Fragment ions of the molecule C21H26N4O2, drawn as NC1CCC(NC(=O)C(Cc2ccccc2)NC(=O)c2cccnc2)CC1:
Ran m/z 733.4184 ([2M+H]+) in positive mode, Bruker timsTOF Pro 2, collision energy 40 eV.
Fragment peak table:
strong (>30%): 225.1021 350.1855
medium (5-30%): 79.0531 81.0706 98.0969 115.1230 253.0974
